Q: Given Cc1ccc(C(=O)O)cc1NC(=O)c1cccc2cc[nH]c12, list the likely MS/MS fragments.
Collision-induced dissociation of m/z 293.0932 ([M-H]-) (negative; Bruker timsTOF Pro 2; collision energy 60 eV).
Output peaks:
+++, above 30% of base peak | 116.0509
++, 5-30% | 114.0348, 115.0423, 141.0455, 230.0848
+, below 5% | 203.0759, 229.0771, 231.0941
CCS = 166.3
